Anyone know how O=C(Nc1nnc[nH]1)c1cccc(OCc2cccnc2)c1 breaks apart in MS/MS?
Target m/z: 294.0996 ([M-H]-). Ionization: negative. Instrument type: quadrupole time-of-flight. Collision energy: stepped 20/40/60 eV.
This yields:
| m/z | rel. int. | ion |
|---|---|---|
| 92.027 | 8 |  |
| 109.016 | 41 | C3HN4O- |
| 173.046 | 2 | C8H5N4O- |
| 174.054 | 2 |  |
| 201.042 | 65 | C9H5N4O2- |
| 202.050 | 100 | C9H6N4O2- |
| 294.100 | 70 | C15H12N5O2- |
